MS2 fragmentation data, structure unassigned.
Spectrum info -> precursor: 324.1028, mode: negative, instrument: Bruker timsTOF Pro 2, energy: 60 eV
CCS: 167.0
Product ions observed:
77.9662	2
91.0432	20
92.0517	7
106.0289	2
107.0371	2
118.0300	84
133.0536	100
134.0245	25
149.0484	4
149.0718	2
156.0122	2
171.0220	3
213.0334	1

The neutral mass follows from [M-H]- as 324.1028 + 1.0073 = 325.1101 Da.
10 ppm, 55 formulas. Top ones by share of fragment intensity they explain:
C12H13F2N7O2 +0.6 ppm, 99%
C13H17FN5O2P -1.0 ppm, 100%
C14H19N3O4S +1.4 ppm, 100%
C15H15N7S -2.7 ppm, 99%
C13H17FN5O2P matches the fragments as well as C14H19N3O4S; still, the formula is C14H19N3O4S (+1.4 ppm, RDBE 7).
Fragment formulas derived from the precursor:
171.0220 C6H7N2O2S-, loss of C8H11NO2
133.0536 C8H7NO-, loss of C6H11N2O3S
118.0300 C7H4NO-, loss of C7H14N2O3S
92.0517 C6H6N-, loss of C8H12N2O4S
91.0432 C6H5N-, loss of C8H13N2O4S
Fragment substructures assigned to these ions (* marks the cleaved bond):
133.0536 *c1ccc(NC(C)=O)cc1
118.0300 *C(=O)Nc1ccc(*)cc1
92.0517 *Nc1ccc(*)cc1
91.0432 *Nc1ccc(*)cc1
Hence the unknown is CC(=O)Nc1ccc(S(=O)(=O)N2CCC(C(N)=O)CC2)cc1, corresponding to C14H19N3O4S.
